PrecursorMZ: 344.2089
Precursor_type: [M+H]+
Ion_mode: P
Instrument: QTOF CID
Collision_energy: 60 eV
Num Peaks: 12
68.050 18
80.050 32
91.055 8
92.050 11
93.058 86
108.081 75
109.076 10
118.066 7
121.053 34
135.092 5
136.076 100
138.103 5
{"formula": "C18H25N5O2", "precursor_ion": "C18H26N5O2+", "fragments": "136.076 C8H10NO+, 108.081 C7H10N+, 93.058 C6H7N+, 80.050 C5H6N+, 68.050 C4H6N+", "smiles": "C1C(c2cnn(C)c2C)C(C(N)=O)CN1C(=O)c1cc[nH]c1C(C)C", "name": "(3R,4S)-4-(1,5-dimethyl-1H-pyrazol-4-yl)-1-[2-(propan-2-yl)-1H-pyrrole-3-carbonyl]pyrrolidine-3-carboxamide"}
